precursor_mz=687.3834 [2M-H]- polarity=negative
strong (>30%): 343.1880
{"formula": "C17H24N6O2", "fragments": "343.1880 C17H23N6O2-", "instrument": "Bruker timsTOF Pro 2", "collision_energy": "40 eV", "ccs": "249.7"}
